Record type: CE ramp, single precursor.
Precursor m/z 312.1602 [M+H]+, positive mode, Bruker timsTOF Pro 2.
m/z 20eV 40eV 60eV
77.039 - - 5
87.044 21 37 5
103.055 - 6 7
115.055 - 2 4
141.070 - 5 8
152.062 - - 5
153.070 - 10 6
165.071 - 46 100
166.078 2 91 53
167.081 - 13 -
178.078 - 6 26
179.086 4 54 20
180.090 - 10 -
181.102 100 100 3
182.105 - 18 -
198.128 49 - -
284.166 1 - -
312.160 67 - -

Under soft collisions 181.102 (C14H13+) leads; under hard collisions 165.071 (C13H9+) leads.
Assign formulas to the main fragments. 198.128 C14H16N+; 181.102 C14H13+; 179.086 C14H11+; 178.078 C14H10+; 166.078 C13H10+; 165.071 C13H9+; 153.070 C12H9+; 87.044 C4H7O2+
Composition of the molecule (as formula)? C19H21NO3
Structure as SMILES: O=C(NCCc1cccc(-c2ccccc2)c1)C1COCCO1
